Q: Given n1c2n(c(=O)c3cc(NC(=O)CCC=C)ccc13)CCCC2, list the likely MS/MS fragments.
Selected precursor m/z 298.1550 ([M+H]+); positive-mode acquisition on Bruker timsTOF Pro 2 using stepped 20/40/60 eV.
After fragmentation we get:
**Small, 0-5%** 242.093 [C13H12N3O2+]	174.067 [C9H8N3O+]
**Medium, 5-30%** 228.114 [C13H14N3O+]	217.103	216.113 [C12H14N3O+]	215.106	214.107	188.095 [C11H12N2O+]	175.074
**Large, 30-100%** 298.156 [C17H20N3O2+]	256.109 [C14H14N3O2+]
